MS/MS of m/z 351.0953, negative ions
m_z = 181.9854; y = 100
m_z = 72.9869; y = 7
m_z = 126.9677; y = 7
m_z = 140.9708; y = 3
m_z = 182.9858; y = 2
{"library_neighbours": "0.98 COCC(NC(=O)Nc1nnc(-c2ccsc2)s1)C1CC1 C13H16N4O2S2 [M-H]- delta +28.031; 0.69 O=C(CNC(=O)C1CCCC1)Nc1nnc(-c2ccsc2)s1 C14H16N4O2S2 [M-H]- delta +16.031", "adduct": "[M-H]-", "candidate_formulas": "C15H20N4O2S2 (-0.5 ppm), C14H19ClF6O (-0.8 ppm), C12H21ClF4N2OS (+7.5 ppm), C22H21ClS (-7.6 ppm), C18H16N4O2S (+9.0 ppm); 108 CHNOPSFCl formulas within 10 ppm", "formula": "C15H20N4O2S2", "fragments": "181.9854 C6H4N3S2-", "rdbe": "8", "groups": "urea; thiophene", "smiles": "CCOC1CC(CCNC(=O)Nc2nnc(-c3ccsc3)s2)C1", "name": "3-[2-(3-ethoxycyclobutyl)ethyl]-1-[5-(thiophen-3-yl)-1,3,4-thiadiazol-2-yl]urea", "instrument": "Bruker timsTOF Pro 2", "collision_energy": "40 eV", "ccs": "203.5"}
